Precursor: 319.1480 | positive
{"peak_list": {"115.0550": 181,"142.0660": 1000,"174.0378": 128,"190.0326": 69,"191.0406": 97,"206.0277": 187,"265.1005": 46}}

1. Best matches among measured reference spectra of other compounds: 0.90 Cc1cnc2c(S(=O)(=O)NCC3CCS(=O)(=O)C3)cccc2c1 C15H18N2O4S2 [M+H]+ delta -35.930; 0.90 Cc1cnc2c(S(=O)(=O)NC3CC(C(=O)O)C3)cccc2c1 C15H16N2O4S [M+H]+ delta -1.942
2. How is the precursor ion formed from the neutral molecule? [M+H]+
3. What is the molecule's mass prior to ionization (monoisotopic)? 318.1402
4. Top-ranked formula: C17H22N2O2S
5. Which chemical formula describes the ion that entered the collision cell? C17H23N2O2S+
6. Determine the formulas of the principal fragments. 206.0277 C10H8NO2S+; 190.0326 C10H8NOS+; 142.0660 C10H8N+
7. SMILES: CCCN(CC1CC1)S(=O)(=O)c1cccc2cc(C)cnc12
8. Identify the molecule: N-(cyclopropylmethyl)-3-methyl-N-propylquinoline-8-sulfonamide
9. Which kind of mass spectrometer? Bruker timsTOF Pro 2
10. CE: 40 eV
11. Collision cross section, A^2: 173.3
